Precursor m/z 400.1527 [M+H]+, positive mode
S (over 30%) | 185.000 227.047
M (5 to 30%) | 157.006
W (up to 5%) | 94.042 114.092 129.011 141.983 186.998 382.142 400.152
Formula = C19H26ClNO6
Fragments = 227.047 C11H12ClO3+; 185.000 C8H6ClO3+; 157.006 C7H6ClO2+; 129.011 C6H6ClO+
Name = 3-{1-[3-chloro-5-methoxy-4-(propan-2-yloxy)phenyl]-N-(oxan-4-yl)formamido}propanoic acid
Smiles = N(CCC(=O)O)(C(=O)c1cc(Cl)c(OC(C)C)c(OC)c1)C1CCOCC1
Instrument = Bruker timsTOF Pro 2
Collision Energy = stepped 20/40/60 eV
Ccs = 196.3
